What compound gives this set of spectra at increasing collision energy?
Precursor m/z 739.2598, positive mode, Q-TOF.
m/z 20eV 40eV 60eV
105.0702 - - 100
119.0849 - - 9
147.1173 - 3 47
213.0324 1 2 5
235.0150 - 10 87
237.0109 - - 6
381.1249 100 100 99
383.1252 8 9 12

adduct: [2M+Na]+
fragments: 235.0150 C8H8N2NaO3S+, 147.1173 C11H15+, 105.0702 C8H9+
formula: C19H22N2O3S
smiles: c12ccccc1c(CS(=O)(=O)NC(c1ccccc1C)C(C)C)no2
